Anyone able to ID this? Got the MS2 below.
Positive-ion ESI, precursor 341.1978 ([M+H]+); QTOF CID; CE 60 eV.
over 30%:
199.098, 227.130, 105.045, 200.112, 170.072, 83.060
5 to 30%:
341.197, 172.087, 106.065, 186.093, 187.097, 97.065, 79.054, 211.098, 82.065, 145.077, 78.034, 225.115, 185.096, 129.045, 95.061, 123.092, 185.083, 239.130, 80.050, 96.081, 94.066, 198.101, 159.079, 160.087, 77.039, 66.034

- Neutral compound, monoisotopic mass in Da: 340.1899
- Write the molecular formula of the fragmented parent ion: C19H25N4O2+
- What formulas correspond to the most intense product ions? 227.130 C13H15N4+; 199.098 C11H11N4+; 172.087 C10H10N3+; 170.072 C10H8N3+; 105.045 C6H5N2+
- The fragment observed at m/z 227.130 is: C13H15N4+
- Which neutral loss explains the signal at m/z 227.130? C6H10O2
- Identify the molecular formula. C19H24N4O2
- How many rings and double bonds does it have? 10
- Key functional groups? aniline nitrogen; pyridine; morpholine; pyrimidine
- Predicted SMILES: Cc1cc(N2CC(C)OC3(CCCOC3)C2)nc(-c2cccnc2)n1
